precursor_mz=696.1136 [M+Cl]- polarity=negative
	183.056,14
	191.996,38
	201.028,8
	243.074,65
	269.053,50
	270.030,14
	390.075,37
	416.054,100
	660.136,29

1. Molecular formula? C32H23ClF3N7O4
2. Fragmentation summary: 660.136 C32H22ClF3N7O4-, 201.028 C8H4F3N2O-, 191.996 C8H3ClN3O-, 183.056 C11H7N2O-
3. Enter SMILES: O=C(Nc1cccc(-c2nc(-c3ccc(NC(=O)c4cccnc4)cc3Cl)no2)c1)Nc1ccc(NC(=O)C2CC2)c(C(F)(F)F)c1
4. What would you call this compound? EGFR-IN-8
5. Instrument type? Orbitrap ID-X
6. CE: stepped or merged NCE 15/20/60
